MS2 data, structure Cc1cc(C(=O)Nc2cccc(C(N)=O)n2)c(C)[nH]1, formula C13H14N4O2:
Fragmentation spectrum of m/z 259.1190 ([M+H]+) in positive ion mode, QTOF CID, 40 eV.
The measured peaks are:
**Big peaks (> 30 %)** 122.060
**Mid-size peaks (5–30 %)** 93.045, 94.066, 121.040
**Small peaks (≤ 5 %)** 138.067
CCS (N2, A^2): 161.9
